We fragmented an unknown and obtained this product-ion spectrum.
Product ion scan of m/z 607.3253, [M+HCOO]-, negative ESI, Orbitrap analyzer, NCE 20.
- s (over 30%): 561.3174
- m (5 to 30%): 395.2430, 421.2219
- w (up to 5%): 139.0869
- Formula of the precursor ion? C32H43N6O6-
- Neutral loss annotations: CH2O2 (formic acid from the adduct) to 561.3174
- Deduce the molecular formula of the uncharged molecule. C31H42N6O4
- DBE: 14
- Give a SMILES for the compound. CCN1C(C)(C)CC(Oc2ccc(C(=O)Nc3ccc(NC(=O)Nc4cc(C(C)(C)C)on4)cc3)nc2)CC1(C)C
